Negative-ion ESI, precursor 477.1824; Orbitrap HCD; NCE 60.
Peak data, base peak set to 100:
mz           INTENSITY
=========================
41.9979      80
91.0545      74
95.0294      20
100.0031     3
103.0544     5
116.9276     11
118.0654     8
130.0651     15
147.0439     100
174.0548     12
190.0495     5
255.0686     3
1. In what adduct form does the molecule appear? [M-H]-
2. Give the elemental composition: C27H27FN2O5
3. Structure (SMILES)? COc1cc2c(cc1OC)C(c1ccc(F)cc1)N(C(=O)NC(Cc1ccccc1)C(=O)O)CC2
